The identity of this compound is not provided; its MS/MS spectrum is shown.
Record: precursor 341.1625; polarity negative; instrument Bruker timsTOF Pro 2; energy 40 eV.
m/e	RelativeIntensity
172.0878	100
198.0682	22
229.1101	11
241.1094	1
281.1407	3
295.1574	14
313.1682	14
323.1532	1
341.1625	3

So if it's [M-H]-, the molecule itself is 341.1625 + 1.0073 = 342.1698 Da.
Mass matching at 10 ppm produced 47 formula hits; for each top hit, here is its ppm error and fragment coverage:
C18H22N4O3 +1.7 ppm, 100%
C16H27N2O4P -3.1 ppm, 100%
C10H26N6O5S +3.6 ppm, 100%
Candidate C18H22N4O3 preferred (+1.7 ppm, RDBE 10); candidates such as C16H27N2O4P achieve the same coverage only with more heteroatom kinds.
Fragment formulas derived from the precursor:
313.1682 C17H21N4O2-, loss of carbon monoxide (CO)
295.1574 C17H19N4O-, loss of CH2O2
229.1101 C12H13N4O-, loss of C6H8O2
198.0682 C11H8N3O-, loss of C7H13NO2
172.0878 C10H10N3-, loss of C8H11NO3
Answer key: 2-(3-hydroxy-2-oxoazepan-1-yl)-N-[3-(2-methylphenyl)-1H-pyrazol-5-yl]acetamide (C18H22N4O3); SMILES Cc1ccccc1-c1cc(NC(=O)CN2CCCCC(O)C2=O)[nH]n1
